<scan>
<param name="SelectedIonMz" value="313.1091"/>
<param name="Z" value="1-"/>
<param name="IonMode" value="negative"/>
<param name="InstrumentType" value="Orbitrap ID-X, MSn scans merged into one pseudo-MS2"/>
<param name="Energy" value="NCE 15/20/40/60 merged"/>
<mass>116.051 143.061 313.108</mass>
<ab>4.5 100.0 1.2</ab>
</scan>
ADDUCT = [M-H]-
CANDIDATE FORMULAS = C9H12F2N10O (0.0 ppm), C19H14N4O (-1.2 ppm), C8H16F2N6O5 (+4.3 ppm), C9H23N4O4PS (-4.4 ppm), C10H23ClN4O3S (-5.0 ppm); 25 CHNOPSFCl formulas within 5 ppm
FORMULA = C19H14N4O
FRAGMENTS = 143.061 C9H7N2-
RDBE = 15
CLASS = Organoheterocyclic compounds / Quinolines and derivatives
NAME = 1,3-Di-6-quinolylurea
SMILES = O=C(Nc1ccc2ncccc2c1)Nc1ccc2ncccc2c1
